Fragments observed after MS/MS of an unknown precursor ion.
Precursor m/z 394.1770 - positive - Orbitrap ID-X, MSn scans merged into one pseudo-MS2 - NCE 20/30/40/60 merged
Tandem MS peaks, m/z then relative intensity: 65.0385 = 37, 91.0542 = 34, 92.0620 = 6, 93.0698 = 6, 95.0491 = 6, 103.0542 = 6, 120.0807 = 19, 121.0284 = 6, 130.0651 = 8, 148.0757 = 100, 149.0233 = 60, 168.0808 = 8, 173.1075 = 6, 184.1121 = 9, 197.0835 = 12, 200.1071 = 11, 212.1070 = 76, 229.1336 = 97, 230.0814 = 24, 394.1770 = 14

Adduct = [M+H]+
Formula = C22H23N3O4
Smiles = Cc1ccc2c(c1)C(=O)NC1(CCN(C(=O)c3ccc4c(c3)OCO4)CC1)N2C
